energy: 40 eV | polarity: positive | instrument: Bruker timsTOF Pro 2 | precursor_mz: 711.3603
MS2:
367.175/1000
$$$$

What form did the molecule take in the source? [2M+Na]+. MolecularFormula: C18H24N4O3. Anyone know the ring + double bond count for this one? 9.
